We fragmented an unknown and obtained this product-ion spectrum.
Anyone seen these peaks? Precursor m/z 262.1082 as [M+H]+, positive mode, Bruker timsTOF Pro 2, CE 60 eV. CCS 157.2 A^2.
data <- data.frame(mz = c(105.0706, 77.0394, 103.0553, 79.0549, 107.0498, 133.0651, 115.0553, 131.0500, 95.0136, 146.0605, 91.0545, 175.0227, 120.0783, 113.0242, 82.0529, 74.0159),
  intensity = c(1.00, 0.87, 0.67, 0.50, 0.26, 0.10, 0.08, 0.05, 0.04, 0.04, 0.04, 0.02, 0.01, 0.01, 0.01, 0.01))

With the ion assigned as [M+H]+, the free molecule has mass 262.1082 - 1.0073 = 261.1009.
Of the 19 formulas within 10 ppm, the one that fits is C14H15NO4 (+3.1 ppm, RDBE 8).
Subformula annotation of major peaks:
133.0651 C9H9O+, loss of C5H7NO3
115.0553 C9H7+, loss of C5H9NO4
107.0498 C7H7O+, loss of C7H9NO3
105.0706 C8H9+, loss of C6H7NO4
103.0553 C8H7+, loss of C6H9NO4
79.0549 C6H7+, loss of C8H9NO4
77.0394 C6H5+, loss of C8H11NO4; phenyl
Substructure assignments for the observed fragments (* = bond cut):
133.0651 *C1COc2ccccc2C1
79.0549 *c1ccccc1*
77.0394 *c1ccccc1*
Identified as O=C(O)C1(C(=O)NC2COc3ccccc3C2)CC1 (molecular formula C14H15NO4).
